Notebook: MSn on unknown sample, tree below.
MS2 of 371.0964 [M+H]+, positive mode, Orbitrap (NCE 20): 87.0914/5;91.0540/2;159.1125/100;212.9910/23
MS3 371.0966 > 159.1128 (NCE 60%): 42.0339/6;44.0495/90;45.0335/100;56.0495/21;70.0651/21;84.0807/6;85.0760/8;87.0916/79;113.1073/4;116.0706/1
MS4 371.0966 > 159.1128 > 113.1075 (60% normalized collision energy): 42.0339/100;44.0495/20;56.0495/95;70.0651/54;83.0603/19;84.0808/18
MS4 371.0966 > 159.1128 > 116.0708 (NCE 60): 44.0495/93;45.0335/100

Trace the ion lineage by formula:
C16H24BrN2O3+ -(C9H9BrO)-> C7H15N2O2+ -(CH2O2)-> C6H13N2+
C16H24BrN2O3+ -(C9H9BrO)-> C7H15N2O2+ -(C2H5N)-> C5H10NO2+
{"formula": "C16H23BrN2O3", "smiles": "CC(O)C(=O)N1CCN(C(C)(CO)c2ccc(Br)cc2)CC1"}
